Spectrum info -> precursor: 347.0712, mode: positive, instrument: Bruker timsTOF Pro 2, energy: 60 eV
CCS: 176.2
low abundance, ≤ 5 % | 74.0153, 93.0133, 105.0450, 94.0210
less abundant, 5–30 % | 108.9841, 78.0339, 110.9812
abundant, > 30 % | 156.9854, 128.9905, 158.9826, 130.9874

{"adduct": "[M+H]+", "neutral_mass": "346.0633", "precursor_ion": "C16H13ClFN4O2+", "fragments": "156.9854 C7H3ClFO+, 128.9905 C6H3ClF+, 108.9841 C6H2Cl+", "formula": "C16H12ClFN4O2", "rdbe": "12", "groups": "amide; benzene ring; pyridine; aryl fluoride; aryl chloride", "smiles": "O=C(NCCc1noc(-c2ccccn2)n1)c1ccc(Cl)cc1F"}
